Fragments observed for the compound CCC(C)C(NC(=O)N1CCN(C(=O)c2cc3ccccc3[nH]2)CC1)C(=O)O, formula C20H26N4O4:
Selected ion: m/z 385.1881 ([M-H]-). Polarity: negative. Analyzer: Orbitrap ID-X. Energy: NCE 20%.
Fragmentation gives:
strong (>30%): 156.066
medium (5-30%): 385.186 242.150 228.113
weak (<5%): 41.998
